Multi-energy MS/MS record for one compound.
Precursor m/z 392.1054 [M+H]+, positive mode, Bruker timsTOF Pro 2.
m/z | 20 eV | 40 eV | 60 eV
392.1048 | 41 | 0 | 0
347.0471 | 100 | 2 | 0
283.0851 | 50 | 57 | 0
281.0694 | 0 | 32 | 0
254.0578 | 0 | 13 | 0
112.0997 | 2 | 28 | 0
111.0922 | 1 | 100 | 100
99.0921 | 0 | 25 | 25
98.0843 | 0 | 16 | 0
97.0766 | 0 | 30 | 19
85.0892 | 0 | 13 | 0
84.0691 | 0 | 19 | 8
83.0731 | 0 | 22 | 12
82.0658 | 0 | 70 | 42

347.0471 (C13H16ClN2O5S+) rules the low-energy spectrum, and 111.0922 (C6H11N2+) rules the high-energy one.
Determine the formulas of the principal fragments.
347.0471 C13H16ClN2O5S+; 283.0851 C13H16ClN2O3+; 281.0694 C13H14ClN2O3+; 254.0578 C12H13ClNO3+; 112.0997 C6H12N2+; 111.0922 C6H11N2+; 99.0921 C5H11N2+; 98.0843 C5H10N2+
Predicted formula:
C15H22ClN3O5S
Proposed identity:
3-chloro-4-{2-[4-(dimethylsulfamoyl)piperazin-1-yl]ethoxy}benzoic acid
Any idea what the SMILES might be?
c1(Cl)cc(C(=O)O)ccc1OCCN1CCN(S(=O)(=O)N(C)C)CC1
